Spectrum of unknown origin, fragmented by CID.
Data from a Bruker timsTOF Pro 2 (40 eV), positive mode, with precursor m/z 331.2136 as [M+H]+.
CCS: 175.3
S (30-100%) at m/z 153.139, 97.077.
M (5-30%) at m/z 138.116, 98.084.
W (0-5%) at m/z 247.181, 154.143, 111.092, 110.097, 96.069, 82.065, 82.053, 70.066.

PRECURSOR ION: C18H27N4O2+
FORMULA: C18H26N4O2
RDBE: 8
GROUPS: tertiary amine; benzene ring; piperazine
SMILES: Cc1noc(C2CN(CC(C)(C)Oc3ccccc3)CCN2C)n1
